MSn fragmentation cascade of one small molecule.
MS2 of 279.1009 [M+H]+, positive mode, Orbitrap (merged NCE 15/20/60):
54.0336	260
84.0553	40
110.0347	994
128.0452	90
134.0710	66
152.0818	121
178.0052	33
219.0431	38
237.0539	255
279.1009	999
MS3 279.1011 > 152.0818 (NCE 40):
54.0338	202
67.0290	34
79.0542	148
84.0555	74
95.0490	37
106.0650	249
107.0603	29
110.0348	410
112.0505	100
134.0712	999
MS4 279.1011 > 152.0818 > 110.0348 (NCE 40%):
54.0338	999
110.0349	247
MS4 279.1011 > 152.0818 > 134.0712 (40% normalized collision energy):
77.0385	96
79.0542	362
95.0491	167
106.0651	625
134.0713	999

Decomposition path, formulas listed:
C13H16ClN4O+ -(C6H6ClN)-> C7H10N3O+ -(C3H6)-> C4H4N3O+
C13H16ClN4O+ -(C6H6ClN)-> C7H10N3O+ -(H2O)-> C7H8N3+
1. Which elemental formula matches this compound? C13H15ClN4O
2. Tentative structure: CC(C)n1ncc(C(=O)Nc2ccc(Cl)cc2)c1N
